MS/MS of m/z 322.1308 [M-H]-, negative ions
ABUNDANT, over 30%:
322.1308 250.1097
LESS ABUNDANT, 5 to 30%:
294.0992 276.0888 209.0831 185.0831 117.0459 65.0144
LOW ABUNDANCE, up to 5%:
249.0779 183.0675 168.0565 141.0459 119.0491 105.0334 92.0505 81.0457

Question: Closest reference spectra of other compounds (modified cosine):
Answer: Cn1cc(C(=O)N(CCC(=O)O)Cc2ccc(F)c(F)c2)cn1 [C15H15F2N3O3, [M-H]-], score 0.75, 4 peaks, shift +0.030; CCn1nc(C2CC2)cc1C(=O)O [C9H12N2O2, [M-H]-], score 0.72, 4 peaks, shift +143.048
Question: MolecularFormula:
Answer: C17H17N5O2
Question: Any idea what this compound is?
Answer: ethyl 1-(6-anilino-4-pyrimidinyl)-5-methyl-1H-pyrazole-4-carboxylate
Question: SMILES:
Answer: CCOC(=O)c1cnn(-c2cc(Nc3ccccc3)ncn2)c1C
Question: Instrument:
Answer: Orbitrap ID-X, MSn scans merged into one pseudo-MS2
Question: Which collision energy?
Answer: NCE 20/40/45/60 merged
